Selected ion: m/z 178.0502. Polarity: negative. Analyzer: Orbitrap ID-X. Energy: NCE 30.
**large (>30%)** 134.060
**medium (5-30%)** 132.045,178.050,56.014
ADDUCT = [M-H]-
NEUTRAL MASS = 179.0582
FORMULA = C9H9NO3
CLASS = Benzenoids > Benzene and substituted derivatives > Benzoic acids and derivatives
NP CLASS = Amino acids and Peptides / Small peptides / Aminoacids
NAME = Hippuric acid
SMILES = O=C(O)CNC(=O)c1ccccc1
REPORTED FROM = Homo sapiens
